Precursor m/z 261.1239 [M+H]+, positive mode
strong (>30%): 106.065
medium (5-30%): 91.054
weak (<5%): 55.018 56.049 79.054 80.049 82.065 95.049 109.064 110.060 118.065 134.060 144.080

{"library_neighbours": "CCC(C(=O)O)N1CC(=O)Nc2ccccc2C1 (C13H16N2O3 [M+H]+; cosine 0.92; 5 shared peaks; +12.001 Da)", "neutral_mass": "260.1161", "formula": "C14H16N2O3", "smiles": "O=C1CN(CC2CCC(=O)O2)Cc2ccccc2N1", "instrument": "Orbitrap ID-X", "collision_energy": "60% (normalized)"}
